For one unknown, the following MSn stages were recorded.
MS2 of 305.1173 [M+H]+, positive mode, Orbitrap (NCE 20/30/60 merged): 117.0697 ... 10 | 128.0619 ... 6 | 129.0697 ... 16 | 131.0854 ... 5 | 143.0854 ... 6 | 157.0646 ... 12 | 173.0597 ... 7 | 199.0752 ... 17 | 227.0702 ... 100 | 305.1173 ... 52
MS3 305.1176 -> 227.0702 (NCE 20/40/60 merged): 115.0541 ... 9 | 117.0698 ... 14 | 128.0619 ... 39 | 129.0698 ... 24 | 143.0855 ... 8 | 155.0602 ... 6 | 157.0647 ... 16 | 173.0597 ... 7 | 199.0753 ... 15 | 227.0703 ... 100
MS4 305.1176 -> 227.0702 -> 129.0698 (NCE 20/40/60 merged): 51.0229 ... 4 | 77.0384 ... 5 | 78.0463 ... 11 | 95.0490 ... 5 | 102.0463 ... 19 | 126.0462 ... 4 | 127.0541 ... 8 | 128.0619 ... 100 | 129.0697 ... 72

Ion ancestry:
C20H17O3+ -(C6H6)-> C14H11O3+
Top-ranked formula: C20H16O3
Output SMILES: O=c1oc2c(c(O)c1Cc1ccccc1)-c1ccccc1CC2
